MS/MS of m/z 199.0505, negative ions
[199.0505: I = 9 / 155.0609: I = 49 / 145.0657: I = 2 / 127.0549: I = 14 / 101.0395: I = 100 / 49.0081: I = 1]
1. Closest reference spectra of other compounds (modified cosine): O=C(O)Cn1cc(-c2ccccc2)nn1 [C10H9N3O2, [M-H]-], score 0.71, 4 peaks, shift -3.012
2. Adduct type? [M-H]-
3. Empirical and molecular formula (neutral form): C11H8N2O2
4. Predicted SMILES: O=C(O)c1cnnc(-c2ccccc2)c1
5. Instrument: Orbitrap ID-X, MSn scans merged into one pseudo-MS2
6. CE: merged NCE 15/20/40/60
